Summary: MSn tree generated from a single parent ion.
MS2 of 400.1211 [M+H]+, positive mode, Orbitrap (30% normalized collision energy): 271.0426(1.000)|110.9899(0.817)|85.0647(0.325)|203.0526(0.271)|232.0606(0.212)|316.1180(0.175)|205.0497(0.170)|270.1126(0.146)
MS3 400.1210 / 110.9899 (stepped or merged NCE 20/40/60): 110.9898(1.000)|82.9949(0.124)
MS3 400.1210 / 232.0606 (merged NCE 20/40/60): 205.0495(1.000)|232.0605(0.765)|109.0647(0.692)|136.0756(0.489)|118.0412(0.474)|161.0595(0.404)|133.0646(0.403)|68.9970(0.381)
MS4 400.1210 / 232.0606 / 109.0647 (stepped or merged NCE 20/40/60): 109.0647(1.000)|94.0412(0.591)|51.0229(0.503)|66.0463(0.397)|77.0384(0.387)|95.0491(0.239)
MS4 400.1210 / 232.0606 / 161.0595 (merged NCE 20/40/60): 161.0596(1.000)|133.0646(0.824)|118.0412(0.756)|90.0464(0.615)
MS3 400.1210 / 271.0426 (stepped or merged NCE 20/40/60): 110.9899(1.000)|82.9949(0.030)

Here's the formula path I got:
C21H22NO5S+, minus C16H19NO4 gives C5H3OS+
C21H22NO5S+, minus C9H12OS gives C12H10NO4+, minus C5HNO3 gives C7H9O+
C21H22NO5S+, minus C9H12OS gives C12H10NO4+, minus C2HNO2 gives C10H9O2+
C21H22NO5S+, minus C6H11NO2 gives C15H11O3S+
- Formula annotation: C21H21NO5S
- Best-matching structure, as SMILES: COc1cccc(C2C(C(=O)c3cccs3)=C(O)C(=O)N2CC2CCCO2)c1
